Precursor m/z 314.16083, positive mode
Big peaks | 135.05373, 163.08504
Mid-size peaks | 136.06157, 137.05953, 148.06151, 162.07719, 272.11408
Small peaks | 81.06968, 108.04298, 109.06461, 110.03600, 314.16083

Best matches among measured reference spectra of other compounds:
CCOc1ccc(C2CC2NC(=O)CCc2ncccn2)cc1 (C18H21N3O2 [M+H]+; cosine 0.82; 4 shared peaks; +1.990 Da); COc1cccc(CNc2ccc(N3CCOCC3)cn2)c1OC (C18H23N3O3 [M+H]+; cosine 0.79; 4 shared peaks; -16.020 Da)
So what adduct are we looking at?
[M+H]+
What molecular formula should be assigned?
C16H19N5O2
What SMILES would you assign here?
CC(C)Oc1ccc(OCCn2cnc3c(N)ncnc32)cc1
MS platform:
Orbitrap ID-X
CE:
NCE 45%
